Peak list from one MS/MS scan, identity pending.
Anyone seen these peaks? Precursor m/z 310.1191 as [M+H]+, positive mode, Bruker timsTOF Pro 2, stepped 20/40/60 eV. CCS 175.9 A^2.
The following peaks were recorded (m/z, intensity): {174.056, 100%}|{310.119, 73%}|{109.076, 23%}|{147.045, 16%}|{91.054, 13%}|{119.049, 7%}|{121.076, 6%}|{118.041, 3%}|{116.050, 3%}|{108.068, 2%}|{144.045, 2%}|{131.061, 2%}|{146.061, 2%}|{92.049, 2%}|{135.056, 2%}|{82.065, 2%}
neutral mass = 309.1113
formula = C17H15N3O3
smiles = Cc1ccc2c(c1)C(=O)N(CC(=O)Nc1cnccc1C)C2=O
